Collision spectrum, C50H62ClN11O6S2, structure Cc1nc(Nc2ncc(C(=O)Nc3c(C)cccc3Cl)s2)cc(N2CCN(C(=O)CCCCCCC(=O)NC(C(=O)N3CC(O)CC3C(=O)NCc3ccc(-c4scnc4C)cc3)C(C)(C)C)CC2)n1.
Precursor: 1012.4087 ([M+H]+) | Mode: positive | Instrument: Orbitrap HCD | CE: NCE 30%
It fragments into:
m_z = np.array([188.0530, 318.1281, 582.2056, 205.0793, 86.0597, 695.2952])
h = np.array([1000, 654, 123, 108, 107, 80])
assignment = ["C11H10NS+", "", "", "C11H13N2S+", "", ""]
